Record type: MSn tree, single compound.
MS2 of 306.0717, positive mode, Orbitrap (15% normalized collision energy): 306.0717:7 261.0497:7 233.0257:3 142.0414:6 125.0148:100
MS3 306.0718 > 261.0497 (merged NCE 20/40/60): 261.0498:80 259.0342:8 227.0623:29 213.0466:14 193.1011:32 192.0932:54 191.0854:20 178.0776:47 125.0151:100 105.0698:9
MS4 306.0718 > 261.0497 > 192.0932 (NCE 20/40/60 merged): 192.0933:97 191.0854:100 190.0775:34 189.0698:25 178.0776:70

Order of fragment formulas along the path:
C16H17ClNOS+ -(CH3NO)-> C15H14ClS+
{"adduct": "[M+H]+", "formula": "C16H16ClNOS", "smiles": "Cc1ccc(SCC(=O)NCc2ccc(Cl)cc2)cc1"}
